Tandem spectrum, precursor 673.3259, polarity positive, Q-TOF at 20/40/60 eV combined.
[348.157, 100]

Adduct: [2M+Na]+
Formula: C20H23NO3
Fragments: 348.157 C20H23NNaO3+
